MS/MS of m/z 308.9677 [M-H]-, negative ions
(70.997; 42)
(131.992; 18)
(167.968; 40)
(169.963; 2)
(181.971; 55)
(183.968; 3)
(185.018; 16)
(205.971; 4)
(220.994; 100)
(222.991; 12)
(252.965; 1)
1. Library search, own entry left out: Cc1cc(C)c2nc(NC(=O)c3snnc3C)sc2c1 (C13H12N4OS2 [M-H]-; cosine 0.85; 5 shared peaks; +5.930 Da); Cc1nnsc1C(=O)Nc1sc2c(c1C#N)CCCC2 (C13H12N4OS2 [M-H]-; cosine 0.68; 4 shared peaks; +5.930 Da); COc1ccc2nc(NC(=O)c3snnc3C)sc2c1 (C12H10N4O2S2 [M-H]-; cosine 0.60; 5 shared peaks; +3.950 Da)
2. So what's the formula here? C11H7ClN4OS2
3. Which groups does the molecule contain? amide; benzene ring; thiazole; aryl chloride
4. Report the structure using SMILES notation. C(=O)(Nc1nc2ccc(Cl)cc2s1)c1snnc1C
5. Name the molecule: N-(6-chloro-1,3-benzothiazol-2-yl)-4-methyl-1,2,3-thiadiazole-5-carboxamide
6. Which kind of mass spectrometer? Bruker timsTOF Pro 2
7. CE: 40 eV
8. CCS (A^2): 164.1
